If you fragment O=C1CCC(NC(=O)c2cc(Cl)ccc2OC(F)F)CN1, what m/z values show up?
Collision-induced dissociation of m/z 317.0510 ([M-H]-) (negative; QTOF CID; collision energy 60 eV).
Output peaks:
strong (>30%): 126.997
medium (5-30%): 170.000 [C7H5ClNO2-] 91.020 91.018 [C6H3O-]
weak (<5%): 267.058 [C12H9F2N2O3-] 170.003
CCS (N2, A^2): 167.4
